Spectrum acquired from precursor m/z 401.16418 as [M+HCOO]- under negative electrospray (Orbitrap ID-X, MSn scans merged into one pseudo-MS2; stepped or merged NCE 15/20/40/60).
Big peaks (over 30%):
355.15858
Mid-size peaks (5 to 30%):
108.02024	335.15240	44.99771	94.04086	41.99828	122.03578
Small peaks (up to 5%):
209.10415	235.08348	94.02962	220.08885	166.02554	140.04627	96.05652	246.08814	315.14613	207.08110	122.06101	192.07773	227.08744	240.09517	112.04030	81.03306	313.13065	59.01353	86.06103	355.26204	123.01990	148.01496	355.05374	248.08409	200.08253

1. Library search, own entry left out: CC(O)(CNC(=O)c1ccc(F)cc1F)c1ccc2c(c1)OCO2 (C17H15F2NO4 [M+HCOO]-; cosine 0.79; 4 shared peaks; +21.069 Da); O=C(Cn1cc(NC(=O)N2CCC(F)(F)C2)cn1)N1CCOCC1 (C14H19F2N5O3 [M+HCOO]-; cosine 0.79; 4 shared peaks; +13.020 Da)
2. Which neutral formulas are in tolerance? C16H22F2N4O3 (-0.1 ppm), C17H26FN2O3P (-1.5 ppm), C15H29FO6S (-2.6 ppm); 32 CHNOPSFCl formulas within 5 ppm
3. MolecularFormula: C16H22F2N4O3
4. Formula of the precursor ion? C17H23F2N4O5-
5. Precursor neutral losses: CH2O2 (formic acid from the adduct) to 355.15858
6. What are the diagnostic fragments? 41.99828 = cyanate
7. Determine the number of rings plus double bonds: 7
8. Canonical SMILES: O=C(Nc1ccn(CC(=O)N2CCOCC2)n1)C1CCC(F)(F)CC1
9. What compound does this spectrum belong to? 4,4-difluoro-N-{1-[2-(morpholin-4-yl)-2-oxoethyl]-1H-pyrazol-3-yl}cyclohexane-1-carboxamide
